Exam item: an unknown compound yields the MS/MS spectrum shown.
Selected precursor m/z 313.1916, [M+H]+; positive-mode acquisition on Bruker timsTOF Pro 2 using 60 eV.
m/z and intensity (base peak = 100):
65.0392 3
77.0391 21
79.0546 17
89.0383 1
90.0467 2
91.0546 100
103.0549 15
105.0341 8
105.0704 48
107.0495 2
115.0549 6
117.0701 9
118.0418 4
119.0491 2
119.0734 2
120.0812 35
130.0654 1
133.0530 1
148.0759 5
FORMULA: C19H24N2O2
SMILES: CNC(=O)c1ccc(CN(C)C(CCO)c2ccccc2)cc1
